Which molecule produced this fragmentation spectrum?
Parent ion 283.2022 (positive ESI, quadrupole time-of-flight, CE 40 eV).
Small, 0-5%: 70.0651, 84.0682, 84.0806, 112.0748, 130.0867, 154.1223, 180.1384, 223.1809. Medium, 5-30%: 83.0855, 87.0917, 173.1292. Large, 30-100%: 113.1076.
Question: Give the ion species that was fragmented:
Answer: [M+H]+
Question: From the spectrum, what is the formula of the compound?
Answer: C15H26N2O3
Question: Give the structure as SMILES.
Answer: C1CN(C(=O)CC2CCCC2)CCN1C(C)CC(=O)O
